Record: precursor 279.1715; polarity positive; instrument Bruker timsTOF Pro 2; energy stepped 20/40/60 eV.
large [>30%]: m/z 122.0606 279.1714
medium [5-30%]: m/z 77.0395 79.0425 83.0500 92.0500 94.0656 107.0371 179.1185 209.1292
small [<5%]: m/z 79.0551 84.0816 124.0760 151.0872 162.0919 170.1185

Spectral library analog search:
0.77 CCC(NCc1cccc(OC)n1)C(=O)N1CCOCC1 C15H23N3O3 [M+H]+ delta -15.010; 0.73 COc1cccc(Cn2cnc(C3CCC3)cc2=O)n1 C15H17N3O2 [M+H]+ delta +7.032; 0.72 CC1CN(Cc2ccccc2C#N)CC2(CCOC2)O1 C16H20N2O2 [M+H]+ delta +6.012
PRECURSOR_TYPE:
[M+H]+
Which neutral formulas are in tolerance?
C12H23FN2O4 (+0.1 ppm), C14H27ClO3 (-2.3 ppm), C15H22N2O3 (+4.2 ppm), C13H19FN6 (-4.7 ppm), C8H19FN8O2 (+9.8 ppm); 13 CHNOPSFCl formulas within 10 ppm
Deduce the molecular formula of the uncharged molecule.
C15H22N2O3
Substance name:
9-[(6-methoxypyridin-2-yl)methyl]-7-methyl-2,6-dioxa-9-azaspiro[4.5]decane
Annotation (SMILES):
COc1cccc(CN2CC(C)OC3(CCOC3)C2)n1
